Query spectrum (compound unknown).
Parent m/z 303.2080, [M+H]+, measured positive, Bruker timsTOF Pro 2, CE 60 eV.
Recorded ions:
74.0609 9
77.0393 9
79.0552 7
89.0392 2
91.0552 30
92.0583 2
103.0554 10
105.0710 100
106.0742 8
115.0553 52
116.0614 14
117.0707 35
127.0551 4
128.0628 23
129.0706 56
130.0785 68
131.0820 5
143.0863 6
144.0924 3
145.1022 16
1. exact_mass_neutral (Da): 302.1994
2. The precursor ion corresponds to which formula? C18H27N2O2+
3. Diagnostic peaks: 91.0552 = benzyl/tropylium; 77.0393 = phenyl
4. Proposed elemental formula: C18H26N2O2
5. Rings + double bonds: 7
6. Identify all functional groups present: amide, methoxy, primary amine, benzene ring
7. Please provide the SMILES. COCC(N)C(=O)N(C1CC1)C1CC(c2ccccc2C)C1
